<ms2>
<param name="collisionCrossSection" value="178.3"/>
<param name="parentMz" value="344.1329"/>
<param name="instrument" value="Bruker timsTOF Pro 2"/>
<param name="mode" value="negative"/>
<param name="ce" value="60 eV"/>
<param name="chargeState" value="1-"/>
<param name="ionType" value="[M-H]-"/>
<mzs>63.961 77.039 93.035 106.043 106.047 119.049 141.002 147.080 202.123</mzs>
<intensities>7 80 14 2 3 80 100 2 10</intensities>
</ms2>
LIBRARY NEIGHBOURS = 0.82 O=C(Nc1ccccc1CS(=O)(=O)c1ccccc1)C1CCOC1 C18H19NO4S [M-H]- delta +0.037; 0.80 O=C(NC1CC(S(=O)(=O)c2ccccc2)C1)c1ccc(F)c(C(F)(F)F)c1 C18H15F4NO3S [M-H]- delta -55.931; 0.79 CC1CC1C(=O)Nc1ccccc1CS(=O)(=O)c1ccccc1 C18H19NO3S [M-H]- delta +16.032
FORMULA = C19H23NO3S
GROUPS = phenol, sulfonamide, benzene ring, piperidine
SMILES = C1(CCc2ccc(O)cc2)CCN(S(=O)(=O)c2ccccc2)CC1
